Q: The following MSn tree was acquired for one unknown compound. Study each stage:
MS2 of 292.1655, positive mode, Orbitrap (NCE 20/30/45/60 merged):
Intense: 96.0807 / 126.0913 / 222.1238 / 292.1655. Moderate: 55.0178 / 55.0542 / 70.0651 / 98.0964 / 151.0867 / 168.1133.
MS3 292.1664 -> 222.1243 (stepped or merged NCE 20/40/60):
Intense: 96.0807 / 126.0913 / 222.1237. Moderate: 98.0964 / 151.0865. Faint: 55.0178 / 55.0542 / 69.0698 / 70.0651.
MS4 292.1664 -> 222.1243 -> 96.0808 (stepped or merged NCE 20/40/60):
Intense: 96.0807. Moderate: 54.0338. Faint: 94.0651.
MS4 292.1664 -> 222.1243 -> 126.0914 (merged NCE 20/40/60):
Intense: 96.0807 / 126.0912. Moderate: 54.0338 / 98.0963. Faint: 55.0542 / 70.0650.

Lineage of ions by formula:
C15H22N3O3+ -(C4H6O)-> C11H16N3O2+ -(C5H6N2O2)-> C6H10N+
C15H22N3O3+ -(C4H6O)-> C11H16N3O2+ -(C4H4N2O)-> C7H12NO+
What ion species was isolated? [M+H]+
Molecular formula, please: C15H21N3O3
Structure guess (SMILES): C1CC2COC(c3noc(C4CC45CCOC5)n3)CN2C1
